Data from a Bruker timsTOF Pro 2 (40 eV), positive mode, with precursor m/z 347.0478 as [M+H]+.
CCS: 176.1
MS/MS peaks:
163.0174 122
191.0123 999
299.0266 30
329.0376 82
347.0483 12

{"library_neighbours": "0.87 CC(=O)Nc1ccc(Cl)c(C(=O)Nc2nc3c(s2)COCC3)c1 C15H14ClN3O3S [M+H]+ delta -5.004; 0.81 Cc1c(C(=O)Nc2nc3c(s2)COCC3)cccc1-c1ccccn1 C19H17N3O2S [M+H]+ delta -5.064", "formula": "C14H10F4N2O2S", "fragments": "329.0376 C14H9F4N2OS+", "groups": "amide; benzene ring; thiazole; trifluoromethyl; aryl fluoride", "smiles": "O=C(Nc1nc2c(s1)COCC2)c1ccc(F)c(C(F)(F)F)c1"}
